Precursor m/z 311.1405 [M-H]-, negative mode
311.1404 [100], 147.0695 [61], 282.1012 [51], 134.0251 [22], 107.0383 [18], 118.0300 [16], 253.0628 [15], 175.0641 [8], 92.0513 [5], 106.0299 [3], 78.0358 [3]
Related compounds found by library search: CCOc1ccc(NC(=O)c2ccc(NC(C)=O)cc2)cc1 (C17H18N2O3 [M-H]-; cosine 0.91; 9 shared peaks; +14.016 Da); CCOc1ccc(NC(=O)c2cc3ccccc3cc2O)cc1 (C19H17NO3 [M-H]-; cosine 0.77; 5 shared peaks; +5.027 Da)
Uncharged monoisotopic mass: 312.1474
Neutral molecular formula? C18H20N2O3
Top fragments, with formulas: 282.1012 C16H14N2O3-, 147.0695 C9H9NO-, 134.0251 C7H4NO2-, 118.0300 C7H4NO-, 107.0383 C6H5NO-
2D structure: CCOc1ccc(NC(=O)c2ccc(NC(=O)CC)cc2)cc1
Which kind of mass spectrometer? Bruker timsTOF Pro 2
Energy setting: 20/40/60 eV combined
CCS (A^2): 188.5
